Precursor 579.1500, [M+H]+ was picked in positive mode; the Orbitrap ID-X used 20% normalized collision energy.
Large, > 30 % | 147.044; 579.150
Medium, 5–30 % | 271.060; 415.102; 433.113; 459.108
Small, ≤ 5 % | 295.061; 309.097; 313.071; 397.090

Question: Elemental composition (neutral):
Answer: C30H26O12
Question: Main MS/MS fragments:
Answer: 459.108 C26H19O8+; 433.113 C21H21O10+; 415.102 C21H19O9+; 271.060 C15H11O5+; 147.044 C9H7O2+
Question: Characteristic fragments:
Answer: 147.044 = coumaroyl acylium
Question: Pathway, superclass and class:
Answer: Shikimates and Phenylpropanoids > Flavonoids > Flavones
Question: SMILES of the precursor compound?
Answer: O=C(C=Cc1ccc(O)cc1)OC1C(c2c(O)cc(O)c3c(=O)cc(-c4ccc(O)cc4)oc23)OC(CO)C(O)C1O
Question: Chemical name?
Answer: Vitexin 2''-O-p-coumarate
Question: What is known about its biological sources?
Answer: Trigonella foenum-graecum
